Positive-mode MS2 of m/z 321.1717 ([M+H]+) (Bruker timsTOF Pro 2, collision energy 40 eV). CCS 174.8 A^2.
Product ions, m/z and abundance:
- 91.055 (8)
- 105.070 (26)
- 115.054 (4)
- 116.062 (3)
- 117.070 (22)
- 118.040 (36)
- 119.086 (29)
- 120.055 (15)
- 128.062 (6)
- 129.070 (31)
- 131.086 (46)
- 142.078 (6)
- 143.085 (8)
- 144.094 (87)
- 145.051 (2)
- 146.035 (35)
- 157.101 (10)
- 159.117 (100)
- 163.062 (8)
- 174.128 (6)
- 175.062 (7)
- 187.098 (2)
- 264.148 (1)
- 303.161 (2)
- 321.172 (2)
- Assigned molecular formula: C19H20N4O
- In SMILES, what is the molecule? c1c(C)cc(C2CCCN2C(=O)c2nccn3ccnc23)cc1C
- Known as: 2-(3,5-dimethylphenyl)-1-{imidazo[1,2-a]pyrazine-8-carbonyl}pyrrolidine
